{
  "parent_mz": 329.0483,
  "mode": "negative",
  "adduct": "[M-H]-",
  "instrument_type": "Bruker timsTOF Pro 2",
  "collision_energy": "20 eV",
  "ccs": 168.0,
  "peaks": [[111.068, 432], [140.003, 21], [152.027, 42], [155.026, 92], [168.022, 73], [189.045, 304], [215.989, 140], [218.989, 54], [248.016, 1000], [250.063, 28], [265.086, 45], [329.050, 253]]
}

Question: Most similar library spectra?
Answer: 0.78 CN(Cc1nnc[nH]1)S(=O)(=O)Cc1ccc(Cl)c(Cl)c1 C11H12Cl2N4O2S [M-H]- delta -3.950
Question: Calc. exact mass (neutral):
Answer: 330.0553
Question: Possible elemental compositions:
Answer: C12H15ClN4O3S (+0.7 ppm), C16H12FN2O3P (-4.2 ppm), C17H12ClFN2O2 (-4.7 ppm), C13H16ClN2O4P (+5.9 ppm), C15H11FN4O2S (-9.4 ppm); 98 CHNOPSFCl formulas within 10 ppm
Question: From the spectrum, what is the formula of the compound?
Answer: C12H15ClN4O3S
Question: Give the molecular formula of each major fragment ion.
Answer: 248.016 C9H11ClNO3S-, 218.989 C8H8ClO3S-, 215.989 C8H7ClNO2S-, 189.045 C5H9N4O2S-, 155.026 C8H8ClO-, 111.068 C4H7N4-
Question: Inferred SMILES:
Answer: COc1ccc(Cl)cc1CS(=O)(=O)N(C)Cc1nnc[nH]1
